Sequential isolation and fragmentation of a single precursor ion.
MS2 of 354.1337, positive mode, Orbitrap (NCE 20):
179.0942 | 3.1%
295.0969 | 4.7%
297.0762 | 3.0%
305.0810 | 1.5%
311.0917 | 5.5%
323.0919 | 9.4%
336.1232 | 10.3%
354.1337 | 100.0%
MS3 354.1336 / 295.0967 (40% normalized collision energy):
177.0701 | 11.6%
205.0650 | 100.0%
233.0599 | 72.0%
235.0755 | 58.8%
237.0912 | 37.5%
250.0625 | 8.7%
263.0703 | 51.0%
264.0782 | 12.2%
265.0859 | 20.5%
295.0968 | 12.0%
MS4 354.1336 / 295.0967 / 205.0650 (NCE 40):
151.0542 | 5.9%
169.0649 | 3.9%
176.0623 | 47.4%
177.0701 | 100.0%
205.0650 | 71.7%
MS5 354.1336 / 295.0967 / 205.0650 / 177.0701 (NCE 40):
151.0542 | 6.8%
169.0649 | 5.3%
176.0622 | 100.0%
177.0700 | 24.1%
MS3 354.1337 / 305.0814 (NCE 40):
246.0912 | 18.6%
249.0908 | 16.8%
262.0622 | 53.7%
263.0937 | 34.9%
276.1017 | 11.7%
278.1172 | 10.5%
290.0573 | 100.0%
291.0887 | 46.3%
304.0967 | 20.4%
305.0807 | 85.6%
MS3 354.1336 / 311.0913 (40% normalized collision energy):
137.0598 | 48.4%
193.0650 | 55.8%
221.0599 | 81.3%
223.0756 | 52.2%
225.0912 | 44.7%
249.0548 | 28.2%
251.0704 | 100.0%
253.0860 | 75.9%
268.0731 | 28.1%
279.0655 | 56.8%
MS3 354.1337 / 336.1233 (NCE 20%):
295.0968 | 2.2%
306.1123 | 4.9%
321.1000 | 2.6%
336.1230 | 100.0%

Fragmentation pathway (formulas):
C20H20NO5+, minus C2H5NO gives C18H15O4+, minus C3H6O3 gives C15H9O+, minus CO gives C14H9+
C20H20NO5+, minus CH7NO gives C19H13O4+
C20H20NO5+, minus C2H5N gives C18H15O5+
C20H20NO5+, minus H2O gives C20H18NO4+
1. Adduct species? [M+H]+
2. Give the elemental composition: C20H19NO5
3. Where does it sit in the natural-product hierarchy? Alkaloids / Tyrosine alkaloids
4. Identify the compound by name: Parfumine
5. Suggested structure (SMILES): COc1cc2c(cc1O)C1(Cc3ccc4c(c3C1=O)OCO4)N(C)CC2
